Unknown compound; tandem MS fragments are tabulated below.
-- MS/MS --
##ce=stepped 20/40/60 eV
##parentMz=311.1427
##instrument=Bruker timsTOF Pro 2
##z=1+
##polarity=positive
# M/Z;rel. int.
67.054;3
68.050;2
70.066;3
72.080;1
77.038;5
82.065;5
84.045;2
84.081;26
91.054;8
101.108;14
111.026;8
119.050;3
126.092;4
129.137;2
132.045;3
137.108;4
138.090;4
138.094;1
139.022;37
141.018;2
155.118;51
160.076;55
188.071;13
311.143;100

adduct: [M+H]+
neutral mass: 310.1351
precursor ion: C15H23N2O3S+
fragments: 155.118 C8H15N2O+; 139.022 C7H7OS+; 101.108 C5H13N2+; 91.054 C7H7+; 84.081 C5H10N+
diagnostic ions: 77.038 = phenyl
formula: C15H22N2O3S
rdbe: 6
groups: amide, sulfone, primary amine, benzene ring, pyrrolidine
name: 1-[3-(aminomethyl)pyrrolidin-1-yl]-3-(4-methylbenzenesulfonyl)propan-1-one
smiles: Cc1ccc(S(=O)(=O)CCC(=O)N2CCC(CN)C2)cc1
